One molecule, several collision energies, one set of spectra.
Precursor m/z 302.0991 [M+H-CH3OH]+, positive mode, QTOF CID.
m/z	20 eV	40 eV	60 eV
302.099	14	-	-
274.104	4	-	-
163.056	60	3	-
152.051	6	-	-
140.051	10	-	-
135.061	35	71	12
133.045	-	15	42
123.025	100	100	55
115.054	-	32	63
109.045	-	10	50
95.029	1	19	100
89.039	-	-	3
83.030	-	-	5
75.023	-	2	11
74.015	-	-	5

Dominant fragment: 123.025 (C7H4FO+) at low energy, 95.029 (C6H4F+) at high energy.
Fragments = 133.045 C9H6F+, 123.025 C7H4FO+, 115.054 C9H7+, 109.045 C7H6F+, 95.029 C6H4F+, 75.023 C6H3+
Formula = C18H17F2NO3
Smiles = COC(=O)C(CNC(=O)c1ccc(F)cc1)Cc1ccc(F)cc1
